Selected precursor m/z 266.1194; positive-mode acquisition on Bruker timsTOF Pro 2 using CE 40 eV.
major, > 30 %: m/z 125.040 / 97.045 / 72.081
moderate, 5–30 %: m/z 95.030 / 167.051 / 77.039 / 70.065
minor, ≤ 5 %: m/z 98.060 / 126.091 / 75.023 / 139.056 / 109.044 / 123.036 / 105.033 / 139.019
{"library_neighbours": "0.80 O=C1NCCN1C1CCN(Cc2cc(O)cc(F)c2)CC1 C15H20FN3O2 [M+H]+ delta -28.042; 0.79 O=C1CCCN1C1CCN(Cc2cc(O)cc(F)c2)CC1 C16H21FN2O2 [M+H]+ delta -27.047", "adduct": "[M+H-NH3]+", "candidate_formulas": "C9H23ClN6S (-2.4 ppm), C14H19FN2O3 (+2.5 ppm), C12H16F2N6 (-6.3 ppm), C17H18N2O2 (+6.5 ppm); 24 CHNOPSFCl formulas within 10 ppm", "formula": "C14H19FN2O3", "precursor_ion": "C14H17FNO3+", "fragments": "167.051 C9H8FO2+, 125.040 C7H6FO+, 98.060 C5H8NO+, 97.045 C6H6F+, 95.030 C6H4F+, 77.039 C6H5+, 72.081 C4H10N+, 70.065 C4H8N+", "diagnostic_ions": "77.039 = phenyl", "groups": "amide; benzene ring; aryl fluoride", "smiles": "CC(C)(CNC(=O)CCOc1ccccc1F)C(N)=O"}
